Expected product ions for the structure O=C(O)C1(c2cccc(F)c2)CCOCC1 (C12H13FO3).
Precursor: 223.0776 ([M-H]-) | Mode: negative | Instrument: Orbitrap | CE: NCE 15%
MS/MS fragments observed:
111.0250;0.06  163.0563;0.02[C10H8FO-]  177.0720;0.53[C11H10FO-]  179.0875;1.00[C11H12FO-]  223.0774;0.03[C12H12FO3-]
